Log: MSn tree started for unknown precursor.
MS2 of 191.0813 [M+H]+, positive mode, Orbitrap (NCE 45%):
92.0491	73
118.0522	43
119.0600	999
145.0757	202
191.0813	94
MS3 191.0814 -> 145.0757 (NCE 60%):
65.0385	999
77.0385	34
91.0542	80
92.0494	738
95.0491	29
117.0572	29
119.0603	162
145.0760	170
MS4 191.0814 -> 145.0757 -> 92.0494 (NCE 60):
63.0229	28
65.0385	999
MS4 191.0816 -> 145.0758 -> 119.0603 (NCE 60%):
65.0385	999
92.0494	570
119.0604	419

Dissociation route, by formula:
C10H11N2O2+ -(CH2O2)-> C9H9N2+ -(C3H3N)-> C6H6N+
C10H11N2O2+ -(CH2O2)-> C9H9N2+ -(C2H2)-> C7H7N2+
- Predicted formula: C10H10N2O2
- Canonical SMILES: c1cccc2c1ncn2C(C)C(=O)O
- What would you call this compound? 2-(1H-benzimidazol-1-yl)propanoic acid
